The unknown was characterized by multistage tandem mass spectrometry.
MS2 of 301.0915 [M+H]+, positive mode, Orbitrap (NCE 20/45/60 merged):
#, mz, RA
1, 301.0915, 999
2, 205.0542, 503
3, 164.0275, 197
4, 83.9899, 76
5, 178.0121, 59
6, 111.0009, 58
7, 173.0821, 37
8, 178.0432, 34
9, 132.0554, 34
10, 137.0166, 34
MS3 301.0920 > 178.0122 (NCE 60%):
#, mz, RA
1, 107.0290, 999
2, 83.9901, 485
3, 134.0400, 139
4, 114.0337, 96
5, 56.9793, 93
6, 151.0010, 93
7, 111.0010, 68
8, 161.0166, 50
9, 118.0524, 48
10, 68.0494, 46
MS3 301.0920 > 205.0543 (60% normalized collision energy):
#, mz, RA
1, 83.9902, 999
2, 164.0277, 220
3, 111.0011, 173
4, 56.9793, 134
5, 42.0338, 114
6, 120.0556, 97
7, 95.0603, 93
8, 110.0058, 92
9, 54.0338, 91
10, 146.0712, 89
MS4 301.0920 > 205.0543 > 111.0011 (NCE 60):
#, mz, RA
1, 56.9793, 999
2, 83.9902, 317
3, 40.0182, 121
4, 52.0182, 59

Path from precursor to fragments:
C15H14FN4S+ -(C6H5F)-> C9H9N4S+ -(C5H6N2)-> C4H3N2S+
1. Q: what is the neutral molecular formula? C15H13FN4S
2. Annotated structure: Cc1cc(C)n(-c2nccnc2Sc2ccccc2F)n1
